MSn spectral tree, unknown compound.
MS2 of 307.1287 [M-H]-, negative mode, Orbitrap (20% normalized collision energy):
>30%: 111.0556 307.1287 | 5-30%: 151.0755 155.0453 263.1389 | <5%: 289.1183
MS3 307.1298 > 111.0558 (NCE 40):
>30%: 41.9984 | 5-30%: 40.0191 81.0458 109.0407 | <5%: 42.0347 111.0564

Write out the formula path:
C15H19N2O5- -(C10H12O4)-> C5H7N2O-
Question: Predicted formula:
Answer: C15H20N2O5
Question: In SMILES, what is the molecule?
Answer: COc1cc(CN2CCNC(=O)C2CC(=O)O)cc(OC)c1
